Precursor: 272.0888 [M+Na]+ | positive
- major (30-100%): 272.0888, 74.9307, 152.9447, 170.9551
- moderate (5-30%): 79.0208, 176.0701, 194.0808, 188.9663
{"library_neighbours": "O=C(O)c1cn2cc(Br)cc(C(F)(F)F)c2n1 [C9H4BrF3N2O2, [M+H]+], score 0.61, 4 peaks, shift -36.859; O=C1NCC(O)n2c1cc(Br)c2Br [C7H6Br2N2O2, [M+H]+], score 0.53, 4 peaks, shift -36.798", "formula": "C13H15NO4", "smiles": "COc1ccccc1N1CC(C(=O)O)CCC1=O", "instrument": "Orbitrap ID-X, MSn scans merged into one pseudo-MS2", "collision_energy": "NCE 20/30/40/60 merged"}
